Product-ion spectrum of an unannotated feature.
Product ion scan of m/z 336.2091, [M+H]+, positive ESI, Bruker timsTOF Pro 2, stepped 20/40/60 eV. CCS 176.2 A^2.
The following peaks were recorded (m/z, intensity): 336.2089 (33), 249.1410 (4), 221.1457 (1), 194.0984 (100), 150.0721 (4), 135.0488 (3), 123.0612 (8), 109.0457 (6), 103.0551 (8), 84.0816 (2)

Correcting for [M+H]+, the parent compound comes out at 336.2091 - 1.0073 = 335.2018 Da.
21 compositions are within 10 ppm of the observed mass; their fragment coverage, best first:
C18H26FN3O2 +2.7 ppm, 100%
C23H26FN -9.3 ppm, 96%
C21H25N3O +6.1 ppm, 84%
Anyone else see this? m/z 249.1410 fits C14H18FN2O+ from C18H26FN3O2 but nothing from C23H26FN.
The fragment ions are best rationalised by C18H26FN3O2 (delta +2.7 ppm, RDBE 7).
Subformula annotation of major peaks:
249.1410 C14H18FN2O+, loss of morpholine (C4H9NO)
194.0984 C11H13FNO+, loss of C7H14N2O
150.0721 C9H9FN+, loss of C9H18N2O2
135.0488 C8H6FN+, loss of C10H21N2O2
109.0457 C7H6F+, loss of C11H21N3O2; fluorobenzyl
Fragment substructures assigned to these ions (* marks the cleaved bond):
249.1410 *C(C(=O)N1CCCC(NC)C1)c1cccc(F)c1
194.0984 *C(c1cccc(F)c1)N1CCOCC1
109.0457 *C(*)c1cccc(F)c1
Formula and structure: C18H26FN3O2; CNC1CCCN(C(=O)C(c2cccc(F)c2)N2CCOCC2)C1
